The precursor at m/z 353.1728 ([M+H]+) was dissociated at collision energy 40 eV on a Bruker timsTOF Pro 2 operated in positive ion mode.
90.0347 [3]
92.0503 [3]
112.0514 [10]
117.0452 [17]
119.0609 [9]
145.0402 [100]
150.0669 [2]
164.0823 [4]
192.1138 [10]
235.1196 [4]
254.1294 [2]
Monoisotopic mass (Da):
352.1648
Formula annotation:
C18H20N6O2
Product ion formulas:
192.1138 C10H14N3O+, 145.0402 C8H5N2O+, 119.0609 C7H7N2+, 117.0452 C7H5N2+, 112.0514 C4H6N3O+
Give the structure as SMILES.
Cn1c(C2C(C3CC3)CCN2C(=O)c2ncc3ccccn23)n[nH]c1=O
